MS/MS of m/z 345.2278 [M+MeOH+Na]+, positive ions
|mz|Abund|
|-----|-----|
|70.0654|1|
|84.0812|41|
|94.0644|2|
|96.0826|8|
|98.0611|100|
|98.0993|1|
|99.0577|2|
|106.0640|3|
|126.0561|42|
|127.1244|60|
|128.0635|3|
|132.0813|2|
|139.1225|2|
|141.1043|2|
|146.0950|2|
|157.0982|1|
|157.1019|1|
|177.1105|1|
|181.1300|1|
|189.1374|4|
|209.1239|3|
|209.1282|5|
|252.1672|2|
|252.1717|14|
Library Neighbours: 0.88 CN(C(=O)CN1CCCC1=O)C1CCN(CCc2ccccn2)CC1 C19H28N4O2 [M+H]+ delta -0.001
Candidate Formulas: C14H31N2O2P (+0.2 ppm), C13H30N4OS (-5.7 ppm), C16H26N4O (+5.9 ppm), C16H34S2 (+7.5 ppm); 6 CHNOPSFCl formulas within 10 ppm
Formula: C16H26N4O
Precursor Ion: C17H30N4NaO2+
Fragments: 127.1244 C7H15N2+; 98.0611 C5H8NO+; 84.0812 C5H10N+
Smiles: C1CN(CCC2(O)CCC2)CCC1N(C)c1cccnn1
Instrument: Bruker timsTOF Pro 2
Collision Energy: 40 eV
Ccs: 182.1
